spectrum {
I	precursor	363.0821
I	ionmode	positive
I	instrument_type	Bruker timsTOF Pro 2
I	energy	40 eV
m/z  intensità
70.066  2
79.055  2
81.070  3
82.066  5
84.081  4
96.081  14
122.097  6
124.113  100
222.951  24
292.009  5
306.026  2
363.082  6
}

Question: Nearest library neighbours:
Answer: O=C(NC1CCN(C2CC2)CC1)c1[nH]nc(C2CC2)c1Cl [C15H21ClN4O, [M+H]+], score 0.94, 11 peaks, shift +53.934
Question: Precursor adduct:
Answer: [M+H]+
Question: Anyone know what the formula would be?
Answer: C16H19BrN4O
Question: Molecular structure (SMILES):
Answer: O=C(NC1CCN(C2CC2)CC1)c1n[nH]c2ccc(Br)cc12
Question: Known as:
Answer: 5-bromo-N-(1-cyclopropylpiperidin-4-yl)-1H-indazole-3-carboxamide
